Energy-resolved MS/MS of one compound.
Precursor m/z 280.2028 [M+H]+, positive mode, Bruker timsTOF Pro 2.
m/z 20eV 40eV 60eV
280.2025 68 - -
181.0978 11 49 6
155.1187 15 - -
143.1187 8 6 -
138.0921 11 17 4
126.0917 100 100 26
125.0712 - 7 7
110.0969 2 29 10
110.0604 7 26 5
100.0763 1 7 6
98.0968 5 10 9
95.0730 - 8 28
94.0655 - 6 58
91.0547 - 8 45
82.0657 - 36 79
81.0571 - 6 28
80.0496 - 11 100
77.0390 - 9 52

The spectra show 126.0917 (C7H12NO+) as the strongest signal at low energy, with 80.0496 (C5H6N+) taking its place at high energy.
FRAGMENTS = 181.0978 C9H13N2O2+; 155.1187 C8H15N2O+; 138.0921 C8H12NO+; 126.0917 C7H12NO+; 110.0969 C7H12N+; 110.0604 C6H8NO+; 95.0730 C6H9N+; 94.0655 C6H8N+
FORMULA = C15H25N3O2
SMILES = CCc1noc(CC)c1CNC(=O)NC1CCCC1C
